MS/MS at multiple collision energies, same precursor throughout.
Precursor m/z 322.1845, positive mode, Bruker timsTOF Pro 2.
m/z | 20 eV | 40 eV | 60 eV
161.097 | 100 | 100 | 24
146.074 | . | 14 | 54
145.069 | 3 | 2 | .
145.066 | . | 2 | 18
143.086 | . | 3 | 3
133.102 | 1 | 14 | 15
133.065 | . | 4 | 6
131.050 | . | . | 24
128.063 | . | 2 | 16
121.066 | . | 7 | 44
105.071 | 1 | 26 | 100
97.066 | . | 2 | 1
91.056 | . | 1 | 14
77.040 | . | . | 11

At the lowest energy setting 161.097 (C11H13O+) is the base peak; at the highest, 105.071 (C8H9+) is.
adduct: [M+H]+
fragments: 161.097 C11H13O+; 146.074 C10H10O+; 145.066 C10H9O+; 133.102 C10H13+; 131.050 C9H7O+; 128.063 C10H8+; 121.066 C8H9O+; 105.071 C8H9+
formula: C18H27NO2S
smiles: CSC1(CNC2CCCOc3cc(C)ccc32)CCOCC1
